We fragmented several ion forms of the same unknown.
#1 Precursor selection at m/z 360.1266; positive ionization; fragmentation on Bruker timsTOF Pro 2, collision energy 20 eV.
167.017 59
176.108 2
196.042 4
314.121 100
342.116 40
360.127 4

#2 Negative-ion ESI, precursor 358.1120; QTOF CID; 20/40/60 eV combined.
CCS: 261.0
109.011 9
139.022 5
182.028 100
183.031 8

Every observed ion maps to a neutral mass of 359.1193 from 360.1266 as [M+H]+, 359.1193 from 358.1120 as [M-H]-.
1. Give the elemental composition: C19H21NO4S
2. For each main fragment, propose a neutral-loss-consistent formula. from the [M+H]+ precursor, 342.116 C19H20NO3S+; 314.121 C18H20NO2S+; 196.042 C9H10NO2S+; 167.017 C8H7O2S+
3. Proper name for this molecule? 2-phenyl-2-[({4H,6H,7H-thieno[3,2-c]pyran-2-yl}formamido)methyl]butanoic acid
4. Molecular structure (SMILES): CCC(CNC(=O)c1cc2c(s1)CCOC2)(C(=O)O)c1ccccc1
